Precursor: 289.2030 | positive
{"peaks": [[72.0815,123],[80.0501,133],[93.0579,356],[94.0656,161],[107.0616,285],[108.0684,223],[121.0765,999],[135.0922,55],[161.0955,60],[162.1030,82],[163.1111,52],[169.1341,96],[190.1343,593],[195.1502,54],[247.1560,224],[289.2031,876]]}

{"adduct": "[M+H]+", "candidate_formulas": "C16H24N4O (+2.5 ppm), C16H32S2 (+4.1 ppm), C11H24F4N4 (+7.0 ppm), C9H21FN10 (+7.8 ppm); 9 CHNOPSFCl formulas within 10 ppm", "formula": "C16H24N4O", "fragments": "190.1343 C11H16N3+, 121.0765 C7H9N2+, 93.0579 C6H7N+", "name": "1-(propan-2-yl)-3-[4-(pyridin-4-yl)piperazin-1-yl]pyrrolidin-2-one", "smiles": "CC(C)N1CCC(N2CCN(c3ccncc3)CC2)C1=O", "instrument": "Bruker timsTOF Pro 2", "collision_energy": "40 eV", "ccs": "175.4"}
